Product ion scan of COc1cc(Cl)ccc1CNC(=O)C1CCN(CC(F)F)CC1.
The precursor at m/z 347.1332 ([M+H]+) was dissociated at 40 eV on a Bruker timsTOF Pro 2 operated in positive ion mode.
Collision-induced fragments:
>30% at m/z 176.089 [C8H12F2NO+] / 155.026 / 125.016.
5-30% at m/z 158.079 [C8H10F2N+] / 148.094 [C7H12F2N+].
<5% at m/z 153.023 / 127.032 / 120.062 [C5H8F2N+] / 91.055 / 89.039.
CCS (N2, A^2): 181.8
